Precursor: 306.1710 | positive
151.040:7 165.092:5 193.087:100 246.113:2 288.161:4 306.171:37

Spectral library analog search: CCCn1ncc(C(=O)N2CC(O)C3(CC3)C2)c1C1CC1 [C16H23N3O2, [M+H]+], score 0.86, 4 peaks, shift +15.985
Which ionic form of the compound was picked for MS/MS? [M+H]+
What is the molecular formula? C17H23NO4
Fragment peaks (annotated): 288.161 C17H22NO3+, 193.087 C11H13O3+, 165.092 C10H13O2+, 151.040 C8H7O3+
2D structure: C(C)COc1cc(OC)ccc1C(=O)N1CC(O)C2(CC2)C1
Which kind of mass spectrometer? Bruker timsTOF Pro 2
Energy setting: 20 eV
Collision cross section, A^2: 175.2
